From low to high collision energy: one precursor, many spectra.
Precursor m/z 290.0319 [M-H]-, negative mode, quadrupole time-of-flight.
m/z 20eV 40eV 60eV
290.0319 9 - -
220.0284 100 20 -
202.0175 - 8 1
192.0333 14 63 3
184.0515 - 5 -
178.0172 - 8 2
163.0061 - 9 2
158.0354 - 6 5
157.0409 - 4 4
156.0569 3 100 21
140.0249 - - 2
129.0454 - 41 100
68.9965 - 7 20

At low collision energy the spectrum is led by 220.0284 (C10H7ClN3O-); at high energy, 129.0454 (C8H5N2-) takes over.
Q: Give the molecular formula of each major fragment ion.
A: 220.0284 C10H7ClN3O-; 192.0333 C9H7ClN3-; 156.0569 C9H6N3-; 129.0454 C8H5N2-; 68.9965 CF3-
Q: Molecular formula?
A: C11H9ClF3N3O
Q: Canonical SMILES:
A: OC(CNc1ccc2cc(Cl)cnc2n1)C(F)(F)F
